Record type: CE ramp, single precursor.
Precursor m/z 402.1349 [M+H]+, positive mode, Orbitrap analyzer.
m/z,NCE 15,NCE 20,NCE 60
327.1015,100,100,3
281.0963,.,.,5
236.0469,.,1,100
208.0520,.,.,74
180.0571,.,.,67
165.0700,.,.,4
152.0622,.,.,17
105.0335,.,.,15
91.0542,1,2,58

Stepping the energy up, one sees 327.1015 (C22H15O3+) lose its lead to 236.0469 (C15H8O3+).
Major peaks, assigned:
327.1015 C22H15O3+; 236.0469 C15H8O3+; 208.0520 C14H8O2+; 180.0571 C13H8O+; 105.0335 C7H5O+; 91.0542 C7H7+
Formula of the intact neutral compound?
C24H19NO5
Inferred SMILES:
O=C(O)CNC(=O)c1c(-c2ccccc2)oc2ccc(OCc3ccccc3)cc12
